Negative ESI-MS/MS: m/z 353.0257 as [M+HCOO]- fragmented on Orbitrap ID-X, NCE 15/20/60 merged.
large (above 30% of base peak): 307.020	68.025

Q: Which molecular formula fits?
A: C12H13BrN4O
Q: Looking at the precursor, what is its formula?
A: C13H14BrN4O3-
Q: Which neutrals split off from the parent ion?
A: CH2O2 (formic acid from the adduct) to 307.020
Q: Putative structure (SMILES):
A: CC(Cn1cncn1)C(=O)Nc1ccc(Br)cc1
